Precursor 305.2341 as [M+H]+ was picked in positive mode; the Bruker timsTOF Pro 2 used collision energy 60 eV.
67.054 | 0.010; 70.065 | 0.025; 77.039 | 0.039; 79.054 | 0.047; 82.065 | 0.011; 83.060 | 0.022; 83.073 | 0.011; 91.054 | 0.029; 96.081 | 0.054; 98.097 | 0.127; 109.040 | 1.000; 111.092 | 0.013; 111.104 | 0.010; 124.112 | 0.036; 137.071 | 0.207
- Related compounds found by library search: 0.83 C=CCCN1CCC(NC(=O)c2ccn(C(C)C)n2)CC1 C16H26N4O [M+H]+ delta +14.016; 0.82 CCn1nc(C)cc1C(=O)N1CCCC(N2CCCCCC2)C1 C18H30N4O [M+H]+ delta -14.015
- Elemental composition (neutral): C17H28N4O
- Fragmentation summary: 137.071 C7H9N2O+; 109.040 C5H5N2O+; 98.097 C6H12N+; 96.081 C6H10N+; 79.054 C6H7+
- How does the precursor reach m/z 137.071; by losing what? C10H20N2
- Are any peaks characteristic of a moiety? 70.065 = pyrrolinium (proline/pyrrolidine immonium)
- Unsaturation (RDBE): 6
- Which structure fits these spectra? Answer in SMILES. CCN1CCCC1C1CCCN1C(=O)c1cc(C)nn1CC
